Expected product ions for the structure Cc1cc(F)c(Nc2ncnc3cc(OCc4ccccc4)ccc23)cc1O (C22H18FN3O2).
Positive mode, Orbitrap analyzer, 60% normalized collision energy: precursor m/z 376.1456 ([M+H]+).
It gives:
285.0912	3
257.0963	3
256.0883	4
237.0901	9
236.0824	3
91.0542	100
65.0386	3
